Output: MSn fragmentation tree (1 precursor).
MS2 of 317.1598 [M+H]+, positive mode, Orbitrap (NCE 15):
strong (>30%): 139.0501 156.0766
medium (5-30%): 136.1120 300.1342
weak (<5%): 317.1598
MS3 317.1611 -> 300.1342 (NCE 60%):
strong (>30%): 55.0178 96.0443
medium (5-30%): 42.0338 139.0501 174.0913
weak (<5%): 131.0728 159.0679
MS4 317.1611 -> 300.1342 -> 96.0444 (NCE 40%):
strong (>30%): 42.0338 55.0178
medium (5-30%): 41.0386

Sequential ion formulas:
C16H21N4O3+ -(H3N)-> C16H18N3O3+
Chemical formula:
C16H20N4O3
Putative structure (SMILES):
CCc1ccc(NC(=O)NCc2cn(C)c(=O)[nH]c2=O)cc1C
